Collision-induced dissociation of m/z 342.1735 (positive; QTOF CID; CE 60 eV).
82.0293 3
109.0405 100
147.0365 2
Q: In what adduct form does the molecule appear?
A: [M+H]+
Q: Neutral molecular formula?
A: C18H20FN5O
Q: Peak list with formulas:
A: 109.0405 C5H5N2O+
Q: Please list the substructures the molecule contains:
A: amide; aniline nitrogen; nitrile; benzene ring; piperidine; pyrazole; aryl fluoride
Q: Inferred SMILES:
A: Cn1cc(C(=O)NCC2CCN(c3ccc(C#N)cc3F)CC2)cn1
